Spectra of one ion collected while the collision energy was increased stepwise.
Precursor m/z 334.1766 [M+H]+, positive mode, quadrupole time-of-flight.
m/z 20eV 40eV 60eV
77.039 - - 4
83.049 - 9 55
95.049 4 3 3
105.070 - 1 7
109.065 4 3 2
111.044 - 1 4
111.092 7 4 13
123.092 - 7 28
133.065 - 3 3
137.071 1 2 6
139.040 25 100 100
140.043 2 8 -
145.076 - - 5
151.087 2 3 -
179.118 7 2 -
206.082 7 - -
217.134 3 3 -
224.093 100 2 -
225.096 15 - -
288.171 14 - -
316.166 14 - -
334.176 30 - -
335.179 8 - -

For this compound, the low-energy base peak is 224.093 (C11H14NO4+) and the high-energy base peak is 139.040 (C7H7O3+).
fragments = 316.166 C17H22N3O3+; 288.171 C16H22N3O2+; 224.093 C11H14NO4+; 139.040 C7H7O3+; 123.092 C7H11N2+; 111.092 C6H11N2+; 83.049 C5H7O+
formula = C17H23N3O4
smiles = C(=O)(NC1CCOC1c1c(C)nn(C)c1C)c1oc(CO)cc1C
